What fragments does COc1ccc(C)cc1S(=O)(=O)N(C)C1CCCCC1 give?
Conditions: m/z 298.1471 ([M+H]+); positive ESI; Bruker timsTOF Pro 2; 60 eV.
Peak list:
91.0548: 100 C7H7+, 77.0381: 25 C6H5+, 78.0470: 7 C6H6+, 65.0375: 5 C5H5+, 105.0336: 3 C7H5O+
94.0411: 2, 118.9975: 2
Collision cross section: 163.5
